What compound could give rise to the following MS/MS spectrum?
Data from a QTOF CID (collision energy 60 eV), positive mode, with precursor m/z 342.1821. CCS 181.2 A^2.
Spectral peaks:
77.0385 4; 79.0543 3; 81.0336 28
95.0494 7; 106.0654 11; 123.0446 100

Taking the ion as [M+H]+, the neutral mass is 342.1821 - 1.0073 = 341.1748 Da.
For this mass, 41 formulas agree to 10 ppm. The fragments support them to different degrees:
C12H23N9OS +0.6 ppm, 100%
C16H24FN3O4 -0.8 ppm, 100%
C19H23N3O3 +2.6 ppm, 100%
Coverage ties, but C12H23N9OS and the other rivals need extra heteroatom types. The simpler C19H23N3O3 is right (+2.6 ppm; RDBE 10).
Fragment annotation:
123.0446 C7H7O2+, loss of C12H17N3O
106.0654 C7H8N+, loss of C12H16N2O3
95.0494 C6H7O+, loss of C13H17N3O2
81.0336 C5H5O+, loss of C14H19N3O2
79.0543 C6H7+, loss of C13H17N3O3
77.0385 C6H5+, loss of C13H19N3O3
Annotated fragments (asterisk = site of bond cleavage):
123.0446 *C(=O)c1cc(C)oc1C
106.0654 *c1cc(CC)ccn1
95.0494 *c1cc(C)oc1C
Structure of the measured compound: 1-(2,5-dimethylfuran-3-carbonyl)-4-(4-ethylpyridine-2-carbonyl)piperazine, C19H23N3O3, CCc1ccnc(C(=O)N2CCN(C(=O)c3cc(C)oc3C)CC2)c1.
